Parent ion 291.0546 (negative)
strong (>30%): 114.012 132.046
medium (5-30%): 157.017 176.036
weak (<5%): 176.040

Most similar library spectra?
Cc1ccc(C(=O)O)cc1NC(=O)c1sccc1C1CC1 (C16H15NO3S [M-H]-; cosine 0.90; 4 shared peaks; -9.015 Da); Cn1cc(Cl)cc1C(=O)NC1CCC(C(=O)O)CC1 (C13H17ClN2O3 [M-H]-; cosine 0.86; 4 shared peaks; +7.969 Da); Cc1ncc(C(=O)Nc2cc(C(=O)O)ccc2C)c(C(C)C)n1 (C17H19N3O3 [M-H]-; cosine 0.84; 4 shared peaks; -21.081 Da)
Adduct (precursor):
[M-H]-
What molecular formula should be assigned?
C14H13ClN2O3
Determine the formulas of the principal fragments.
157.017 C6H6ClN2O-, 132.046 C8H6NO-, 114.012 C5H5ClN-
SMILES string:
Cc1ccc(C(=O)O)cc1NC(=O)c1cc(Cl)cn1C
Which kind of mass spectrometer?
Bruker timsTOF Pro 2
Collision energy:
40 eV
CCS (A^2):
166.7
